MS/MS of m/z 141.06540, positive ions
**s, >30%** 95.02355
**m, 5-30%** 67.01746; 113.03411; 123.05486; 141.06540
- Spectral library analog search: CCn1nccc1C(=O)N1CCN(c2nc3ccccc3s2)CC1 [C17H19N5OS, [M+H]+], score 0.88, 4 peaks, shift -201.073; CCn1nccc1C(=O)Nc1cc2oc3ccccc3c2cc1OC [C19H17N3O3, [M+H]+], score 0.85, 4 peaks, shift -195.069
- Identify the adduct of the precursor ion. [M+H]+
- Candidate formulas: C6H8N2O2 (-3.2 ppm)
- Molecular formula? C6H8N2O2
- Peak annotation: 123.05486 C6H7N2O+; 113.03411 C4H5N2O2+; 95.02355 C4H3N2O+
- SMILES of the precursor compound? CCn1ccc(C(=O)O)n1
- Which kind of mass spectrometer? Orbitrap ID-X
- CE: NCE 45%
